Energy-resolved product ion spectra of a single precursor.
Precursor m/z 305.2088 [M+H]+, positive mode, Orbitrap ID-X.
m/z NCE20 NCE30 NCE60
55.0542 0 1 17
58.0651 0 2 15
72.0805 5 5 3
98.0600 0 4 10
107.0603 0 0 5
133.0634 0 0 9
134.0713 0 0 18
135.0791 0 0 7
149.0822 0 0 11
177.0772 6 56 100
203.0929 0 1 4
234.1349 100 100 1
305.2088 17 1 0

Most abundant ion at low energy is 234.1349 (C11H16N5O+); at high energy it is 177.0772 (C8H9N4O+).
Main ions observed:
234.1349 C11H16N5O+, 177.0772 C8H9N4O+, 149.0822 C7H9N4+, 134.0713 C7H8N3+, 58.0651 C3H8N+, 55.0542 C4H7+
Which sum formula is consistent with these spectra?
C15H24N6O
Structural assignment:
CN1CCN(c2nccc(CNC(=O)N3CCCC3)n2)CC1
